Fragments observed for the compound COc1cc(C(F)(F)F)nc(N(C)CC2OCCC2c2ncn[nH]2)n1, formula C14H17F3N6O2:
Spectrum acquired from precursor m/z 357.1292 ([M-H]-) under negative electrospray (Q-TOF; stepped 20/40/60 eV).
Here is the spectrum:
peak_list <- data.frame(mz = c(136.0018, 190.0237, 192.0397, 206.0553, 214.0239, 216.0395, 282.0505, 297.0723, 312.0965, 357.1297),
  intensity = c(87, 24, 384, 105, 31, 41, 22, 195, 70, 1000))
Collision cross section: 177.5
